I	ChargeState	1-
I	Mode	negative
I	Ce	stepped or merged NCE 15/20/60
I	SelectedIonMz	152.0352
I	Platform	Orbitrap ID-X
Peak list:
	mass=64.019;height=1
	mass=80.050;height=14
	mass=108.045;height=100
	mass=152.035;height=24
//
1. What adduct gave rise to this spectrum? [M-H]-
2. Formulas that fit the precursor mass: C5H9F2NS (+0.7 ppm), C7H7NO3 (-0.8 ppm)
3. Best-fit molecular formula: C7H7NO3
4. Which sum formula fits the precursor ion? C7H6NO3-
5. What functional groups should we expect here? carboxylic acid, pyridine
6. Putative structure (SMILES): Cc1cc(C(=O)O)cc(=O)[nH]1
7. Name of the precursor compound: 2-Hydroxy-6-methylisonicotinic acid
